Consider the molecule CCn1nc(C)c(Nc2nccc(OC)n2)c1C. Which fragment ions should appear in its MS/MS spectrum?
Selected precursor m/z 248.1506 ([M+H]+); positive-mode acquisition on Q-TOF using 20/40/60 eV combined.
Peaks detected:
95.061|19[C5H7N2+] 109.040|5[C5H5N2O+] 110.048|3 120.056|3[C6H6N3+] 123.092|17[C7H11N2+] 126.067|4[C5H8N3O+] 138.067|4 176.083|2 203.094|2[C10H11N4O+] 216.125|2[C11H14N5+] 220.120|4[C10H14N5O+] 248.152|100[C12H18N5O+]
CCS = 159.3
